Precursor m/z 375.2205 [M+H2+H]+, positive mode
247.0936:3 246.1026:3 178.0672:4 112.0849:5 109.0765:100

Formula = C20H28N4OS
Fragments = 178.0672 C10H12NS+, 109.0765 C6H9N2+
Smiles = CC(=O)N(Cc1ccsc1)C1CC12CCN(Cc1cn(C)nc1C)CC2
Instrument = Bruker timsTOF Pro 2
Collision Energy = 40 eV
Ccs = 197.9
